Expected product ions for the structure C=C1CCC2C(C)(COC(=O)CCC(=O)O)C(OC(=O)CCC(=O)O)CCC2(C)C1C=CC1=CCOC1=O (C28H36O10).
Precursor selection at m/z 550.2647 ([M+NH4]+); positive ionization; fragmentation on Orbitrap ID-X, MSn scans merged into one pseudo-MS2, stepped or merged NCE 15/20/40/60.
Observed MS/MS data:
(67.054, 78)
(79.054, 85)
(91.054, 141)
(93.070, 76)
(95.085, 85)
(105.070, 188)
(117.070, 77)
(119.085, 92)
(131.085, 102)
(133.101, 93)
(145.101, 127)
(159.117, 76)
(227.107, 100)
(241.122, 91)
(297.185, 999)
(415.212, 78)
